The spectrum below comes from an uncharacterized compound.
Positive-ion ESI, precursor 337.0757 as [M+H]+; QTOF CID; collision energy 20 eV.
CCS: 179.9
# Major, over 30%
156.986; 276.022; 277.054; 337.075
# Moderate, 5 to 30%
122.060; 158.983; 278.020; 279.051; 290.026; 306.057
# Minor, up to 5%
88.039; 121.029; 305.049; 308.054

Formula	C16H14ClFN2O3
Smiles	CON(C)C(=O)c1ccc(NC(=O)c2cc(Cl)ccc2F)cc1
